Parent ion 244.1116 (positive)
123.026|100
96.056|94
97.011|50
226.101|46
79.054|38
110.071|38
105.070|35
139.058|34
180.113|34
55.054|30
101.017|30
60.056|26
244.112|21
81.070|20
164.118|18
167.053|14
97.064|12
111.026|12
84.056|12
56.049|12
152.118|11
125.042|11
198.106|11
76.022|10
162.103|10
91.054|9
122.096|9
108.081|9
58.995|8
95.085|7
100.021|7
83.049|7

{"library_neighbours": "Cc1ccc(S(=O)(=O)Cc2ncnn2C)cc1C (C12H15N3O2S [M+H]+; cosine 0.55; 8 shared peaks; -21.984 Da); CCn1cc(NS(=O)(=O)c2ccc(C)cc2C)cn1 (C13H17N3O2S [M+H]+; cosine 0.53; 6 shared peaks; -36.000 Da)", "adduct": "[M+H]+", "formula": "C10H17N3O2S", "precursor_ion": "C10H18N3O2S+", "class": "Biotin and derivatives", "groups": "carboxylic acid, guanidine, thioether", "smiles": "NC1=NC2C(CSC2CCCCC(=O)O)N1", "instrument": "Orbitrap ID-X", "collision_energy": "NCE 60%"}
